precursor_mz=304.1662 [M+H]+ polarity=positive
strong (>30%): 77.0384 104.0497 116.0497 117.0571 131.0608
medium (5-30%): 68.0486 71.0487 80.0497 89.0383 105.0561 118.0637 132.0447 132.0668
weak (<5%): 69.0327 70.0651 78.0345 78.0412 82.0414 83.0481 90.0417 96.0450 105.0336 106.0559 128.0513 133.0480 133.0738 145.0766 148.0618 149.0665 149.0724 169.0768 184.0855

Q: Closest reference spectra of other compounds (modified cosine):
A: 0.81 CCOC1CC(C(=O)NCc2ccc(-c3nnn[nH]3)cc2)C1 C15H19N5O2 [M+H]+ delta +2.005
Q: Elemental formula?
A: C16H21N3O3
Q: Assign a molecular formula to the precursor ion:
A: C16H22N3O3+
Q: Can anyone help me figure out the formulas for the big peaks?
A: 145.0766 C9H9N2+, 131.0608 C8H7N2+, 89.0383 C7H5+, 83.0481 C5H7O+, 80.0497 C5H6N+, 77.0384 C6H5+, 71.0487 C4H7O+, 68.0486 C4H6N+
Q: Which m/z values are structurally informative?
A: 77.0384 = phenyl
Q: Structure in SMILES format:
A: CCOCc1ccccc1-c1noc(C2OCCC2CN)n1
Q: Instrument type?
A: Bruker timsTOF Pro 2
Q: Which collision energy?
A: 60 eV
Q: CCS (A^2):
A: 168.2
